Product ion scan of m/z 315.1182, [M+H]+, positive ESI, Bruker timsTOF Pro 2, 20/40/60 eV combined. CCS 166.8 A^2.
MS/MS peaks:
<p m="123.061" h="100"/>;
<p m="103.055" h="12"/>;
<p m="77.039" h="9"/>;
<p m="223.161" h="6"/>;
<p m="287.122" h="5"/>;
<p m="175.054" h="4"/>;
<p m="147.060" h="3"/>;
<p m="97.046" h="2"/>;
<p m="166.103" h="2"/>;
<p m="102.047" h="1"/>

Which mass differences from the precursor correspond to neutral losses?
CO (carbon monoxide) to 287.122
What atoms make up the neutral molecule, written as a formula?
C14H19FN2O3S
Elucidated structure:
CCC1C(=O)NCCN1S(=O)(=O)Cc1ccc(C)cc1F
